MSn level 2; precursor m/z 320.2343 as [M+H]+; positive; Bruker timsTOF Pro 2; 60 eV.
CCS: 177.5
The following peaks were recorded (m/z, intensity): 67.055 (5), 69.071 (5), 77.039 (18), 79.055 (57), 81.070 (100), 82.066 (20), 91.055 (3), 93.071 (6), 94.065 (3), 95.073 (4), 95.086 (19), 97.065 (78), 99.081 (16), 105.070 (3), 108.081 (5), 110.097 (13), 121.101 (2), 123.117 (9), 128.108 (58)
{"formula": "C18H29N3O2", "groups": "secondary amine", "smiles": "CC1=CCCC(C)C1CNC(c1nc(C)no1)C1CCOCC1"}
